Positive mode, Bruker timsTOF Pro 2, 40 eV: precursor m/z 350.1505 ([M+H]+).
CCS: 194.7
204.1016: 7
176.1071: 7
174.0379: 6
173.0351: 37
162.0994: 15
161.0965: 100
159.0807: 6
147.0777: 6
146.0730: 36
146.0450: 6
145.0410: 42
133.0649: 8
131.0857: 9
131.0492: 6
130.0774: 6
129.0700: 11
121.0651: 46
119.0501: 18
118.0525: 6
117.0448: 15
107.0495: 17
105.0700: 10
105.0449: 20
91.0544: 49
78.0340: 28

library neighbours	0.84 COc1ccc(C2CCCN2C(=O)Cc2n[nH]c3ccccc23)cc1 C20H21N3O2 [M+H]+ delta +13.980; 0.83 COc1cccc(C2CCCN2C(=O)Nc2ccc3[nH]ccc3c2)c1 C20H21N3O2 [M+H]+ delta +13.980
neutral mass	349.1426
candidate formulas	C13H19N9OS (-0.3 ppm), C20H19N3O3 (+1.7 ppm), C10H17F2N9O3 (+2.8 ppm), C18H16FN7 (-5.4 ppm), C12H24ClN7OS (-5.5 ppm); 66 CHNOPSFCl formulas within 10 ppm
formula	C20H19N3O3
fragments	173.0351 C9H5N2O2+; 161.0965 C11H13O+; 145.0410 C8H5N2O+; 121.0651 C8H9O+; 91.0544 C7H7+
diagnostic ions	91.0544 = benzyl/tropylium
groups	amide, methoxy, benzene ring, pyridine, pyrrolidine
smiles	COc1ccccc1C1CCN(C(=O)c2cc(-c3ccccn3)no2)C1
name	2-{5-[3-(2-methoxyphenyl)pyrrolidine-1-carbonyl]-1,2-oxazol-3-yl}pyridine
